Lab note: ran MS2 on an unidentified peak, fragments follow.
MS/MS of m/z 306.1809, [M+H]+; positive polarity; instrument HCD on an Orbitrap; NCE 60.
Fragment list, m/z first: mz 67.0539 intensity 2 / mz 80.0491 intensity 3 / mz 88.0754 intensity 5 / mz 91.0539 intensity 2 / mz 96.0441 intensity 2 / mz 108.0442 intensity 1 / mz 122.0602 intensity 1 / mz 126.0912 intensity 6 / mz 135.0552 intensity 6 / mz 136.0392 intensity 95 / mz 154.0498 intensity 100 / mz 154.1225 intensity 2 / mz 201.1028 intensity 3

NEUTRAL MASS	305.1739
PRECURSOR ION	C16H24N3O3+
FRAGMENTS	136.0392 C7H6NO2+; 135.0552 C7H7N2O+; 126.0912 C7H12NO+
FORMULA	C16H23N3O3
RDBE	7
GROUPS	amide; tertiary amine; pyridine; morpholine
SMILES	Cn1cccc(C(=O)NCC2(N3CCOCC3)CCC2)c1=O
